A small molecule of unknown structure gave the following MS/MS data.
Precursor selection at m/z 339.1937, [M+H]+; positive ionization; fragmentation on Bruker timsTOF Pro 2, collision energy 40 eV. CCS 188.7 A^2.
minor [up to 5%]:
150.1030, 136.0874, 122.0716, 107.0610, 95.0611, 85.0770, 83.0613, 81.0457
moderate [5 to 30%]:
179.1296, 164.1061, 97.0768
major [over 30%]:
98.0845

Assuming [M+H]+, what neutral mass results? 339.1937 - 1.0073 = 338.1864 Da.
Taking C18H22N6O from the 35 candidates at 10 ppm (+2.7 ppm error, RDBE 11).
Fragment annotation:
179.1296 C9H15N4+, loss of C9H8N2O
136.0874 C7H10N3+, loss of C11H13N3O
98.0845 C5H10N2+, loss of C13H13N4O
97.0768 C5H9N2+, loss of C13H14N4O
83.0613 C4H7N2+, loss of C14H16N4O
Pieces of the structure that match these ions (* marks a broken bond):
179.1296 *CN1CCN(Cc2ccn[nH]2)CC1
83.0613 *Cc1ccn[nH]1
Formula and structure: C18H22N6O; Cc1ccc(-c2noc(CN3CCN(Cc4ccn[nH]4)CC3)n2)cc1
